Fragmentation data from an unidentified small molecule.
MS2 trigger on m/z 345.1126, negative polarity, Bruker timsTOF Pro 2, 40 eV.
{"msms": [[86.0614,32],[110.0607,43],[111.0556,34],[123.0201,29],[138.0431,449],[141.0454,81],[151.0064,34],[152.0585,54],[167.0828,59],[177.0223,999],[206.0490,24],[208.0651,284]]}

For [M-H]- the neutral molecule weighs 345.1126 + 1.0073 = 346.1199.
88 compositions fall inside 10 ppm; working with C17H19ClN4O2 (+0.6 ppm; RDBE 10).
Peak-by-peak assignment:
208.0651 C10H11ClN3-, loss of C7H7NO2
177.0223 C9H6ClN2-, loss of C8H12N2O2
167.0828 C8H11N2O2-, loss of C9H7ClN2
151.0064 C7H4ClN2-, loss of C10H14N2O2
141.0454 C9H5N2-, loss of C8H13ClN2O2
111.0556 C5H7N2O-, loss of C12H11ClN2O
110.0607 C6H8NO-, loss of C11H10ClN3O
86.0614 C4H8NO-, loss of C13H10ClN3O
Fragmentation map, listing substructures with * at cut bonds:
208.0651 *N(C)C(C)c1nc2cc(Cl)ccc2[nH]1
177.0223 *C(C)c1nc2cc(Cl)ccc2[nH]1
167.0828 *N(C)C(=O)c1nc(CC)oc1C
151.0064 *c1nc2cc(Cl)ccc2[nH]1
Solution: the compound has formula C17H19ClN4O2 and SMILES CCc1nc(C(=O)N(C)C(C)c2nc3cc(Cl)ccc3[nH]2)c(C)o1.
WARNING: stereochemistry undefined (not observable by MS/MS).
